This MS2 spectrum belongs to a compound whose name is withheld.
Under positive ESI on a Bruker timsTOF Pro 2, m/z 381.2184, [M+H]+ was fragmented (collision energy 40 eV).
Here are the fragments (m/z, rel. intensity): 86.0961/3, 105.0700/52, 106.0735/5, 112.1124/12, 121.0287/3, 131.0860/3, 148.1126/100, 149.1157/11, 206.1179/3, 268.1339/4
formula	C23H28N2O3
smiles	CC(Oc1ccccc1C(=O)N1CCCCC1)C(=O)NCCc1ccccc1
name	N-(2-phenylethyl)-2-[2-(piperidine-1-carbonyl)phenoxy]propanamide
